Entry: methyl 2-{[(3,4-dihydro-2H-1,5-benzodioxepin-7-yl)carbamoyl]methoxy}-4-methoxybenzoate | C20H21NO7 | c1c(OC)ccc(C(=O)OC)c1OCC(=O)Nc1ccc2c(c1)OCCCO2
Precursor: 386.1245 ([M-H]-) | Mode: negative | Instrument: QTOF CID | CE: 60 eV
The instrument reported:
above 30% of base peak: m/z 121.0291 [C7H5O2-],136.0160 [C7H4O3-]
5-30%: m/z 108.0218 [C6H4O2-],135.0066 [C7H3O3-],135.0111,181.0495 [C9H9O4-],181.0555
below 5%: m/z 92.0252 [C6H4O-],93.0335 [C6H5O-],120.0203 [C7H4O2-],148.0185,166.0281
